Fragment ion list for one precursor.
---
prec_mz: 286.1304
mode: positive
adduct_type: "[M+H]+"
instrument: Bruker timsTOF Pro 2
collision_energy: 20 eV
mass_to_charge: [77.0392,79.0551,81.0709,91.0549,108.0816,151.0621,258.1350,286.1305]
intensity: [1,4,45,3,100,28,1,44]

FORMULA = C14H15N5O2
SMILES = COc1cnc(-c2noc(C3(C#N)CCCCC3)n2)cn1
